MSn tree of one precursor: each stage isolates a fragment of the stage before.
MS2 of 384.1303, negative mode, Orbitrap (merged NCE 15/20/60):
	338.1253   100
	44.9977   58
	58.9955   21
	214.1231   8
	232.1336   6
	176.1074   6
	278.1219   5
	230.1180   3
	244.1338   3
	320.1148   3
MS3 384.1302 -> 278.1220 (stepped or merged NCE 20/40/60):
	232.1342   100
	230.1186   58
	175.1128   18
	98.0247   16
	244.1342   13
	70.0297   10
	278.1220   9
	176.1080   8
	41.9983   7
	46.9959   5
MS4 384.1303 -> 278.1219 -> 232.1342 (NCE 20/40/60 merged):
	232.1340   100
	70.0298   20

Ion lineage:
C18H26NO4S2- -(C3H6O2S)-> C15H20NO2S- -(CH2S)-> C14H18NO2-
{"adduct": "[M+HCOO]-", "formula": "C17H25NO2S2", "smiles": "c1cc(C(=O)NCC2(O)CSCCSC2)ccc1C(C)(C)C"}
